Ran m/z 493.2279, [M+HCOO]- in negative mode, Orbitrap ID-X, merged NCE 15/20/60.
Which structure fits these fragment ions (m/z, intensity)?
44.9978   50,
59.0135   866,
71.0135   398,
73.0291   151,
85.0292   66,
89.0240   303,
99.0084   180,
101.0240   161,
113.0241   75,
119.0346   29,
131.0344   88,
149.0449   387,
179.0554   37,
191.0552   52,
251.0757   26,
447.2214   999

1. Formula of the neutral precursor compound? C21H36O10
2. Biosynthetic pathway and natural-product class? Terpenoids / Monoterpenoids / Acyclic monoterpenoids
3. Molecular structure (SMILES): CC(C)=CCCC(C)=CCOC1OC(COC2OCC(O)(CO)C2O)C(O)C(O)C1O
